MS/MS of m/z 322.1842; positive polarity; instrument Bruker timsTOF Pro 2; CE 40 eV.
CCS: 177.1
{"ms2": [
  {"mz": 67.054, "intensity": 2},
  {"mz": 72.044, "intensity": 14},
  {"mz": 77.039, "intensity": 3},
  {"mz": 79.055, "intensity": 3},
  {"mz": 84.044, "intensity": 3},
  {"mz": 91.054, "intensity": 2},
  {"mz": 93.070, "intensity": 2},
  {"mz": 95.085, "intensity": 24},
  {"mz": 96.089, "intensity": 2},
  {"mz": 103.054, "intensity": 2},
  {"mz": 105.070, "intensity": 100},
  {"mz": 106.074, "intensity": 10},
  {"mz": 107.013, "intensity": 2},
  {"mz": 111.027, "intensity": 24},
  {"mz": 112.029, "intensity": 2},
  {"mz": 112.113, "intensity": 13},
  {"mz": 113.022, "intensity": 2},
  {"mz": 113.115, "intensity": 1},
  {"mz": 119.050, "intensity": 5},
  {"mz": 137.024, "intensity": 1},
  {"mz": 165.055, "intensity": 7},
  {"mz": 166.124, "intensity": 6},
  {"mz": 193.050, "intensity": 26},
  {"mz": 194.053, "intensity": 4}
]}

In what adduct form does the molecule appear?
[M+H]+
MONOISOTOPIC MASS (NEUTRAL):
321.1763
What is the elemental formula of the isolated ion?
C18H28NO2S+
Annotated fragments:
166.124 C10H16NO+; 119.050 C8H7O+; 112.113 C7H14N+; 105.070 C8H9+; 95.085 C7H11+; 79.055 C6H7+; 77.039 C6H5+; 72.044 C3H6NO+
Assign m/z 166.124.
C10H16NO+
The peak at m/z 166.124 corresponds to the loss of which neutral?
C8H12OS
Notable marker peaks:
77.039 = phenyl
Provide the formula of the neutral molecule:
C18H27NO2S
Q: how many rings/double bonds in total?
6
Substructures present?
amide; benzene ring
Best-matching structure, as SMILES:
Cc1ccccc1C1(CNC(=O)CCS(C)=O)CCCCC1
